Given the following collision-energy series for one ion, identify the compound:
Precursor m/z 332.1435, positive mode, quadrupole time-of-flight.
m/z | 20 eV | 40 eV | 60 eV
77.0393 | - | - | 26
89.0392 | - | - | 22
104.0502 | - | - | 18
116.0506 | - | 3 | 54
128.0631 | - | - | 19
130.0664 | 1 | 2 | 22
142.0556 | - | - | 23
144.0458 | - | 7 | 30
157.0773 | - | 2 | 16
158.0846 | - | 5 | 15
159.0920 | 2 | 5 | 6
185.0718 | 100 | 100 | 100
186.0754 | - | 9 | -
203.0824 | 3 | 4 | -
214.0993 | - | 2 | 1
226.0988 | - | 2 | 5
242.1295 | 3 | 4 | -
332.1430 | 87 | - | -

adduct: [M+H]+
fragments: 185.0718 C11H9N2O+, 158.0846 C10H10N2+, 157.0773 C10H9N2+, 77.0393 C6H5+
formula: C17H21N3O2S
smiles: Cc1nn(-c2ccccc2)cc1C(=O)N1CC(C)S(=O)C(C)C1
